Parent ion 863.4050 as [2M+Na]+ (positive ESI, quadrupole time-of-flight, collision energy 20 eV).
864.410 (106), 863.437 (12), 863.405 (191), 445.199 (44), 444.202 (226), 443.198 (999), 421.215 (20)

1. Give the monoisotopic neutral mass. 420.2083
2. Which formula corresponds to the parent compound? C22H32N2O4S
3. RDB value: 8
